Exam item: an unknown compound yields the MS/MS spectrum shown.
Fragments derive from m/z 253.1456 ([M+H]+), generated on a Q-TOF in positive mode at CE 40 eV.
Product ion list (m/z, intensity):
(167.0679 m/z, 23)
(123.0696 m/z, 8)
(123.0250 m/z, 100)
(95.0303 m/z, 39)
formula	C12H17FN4O
smiles	CCNC(N)=NCCNC(=O)c1ccc(F)cc1
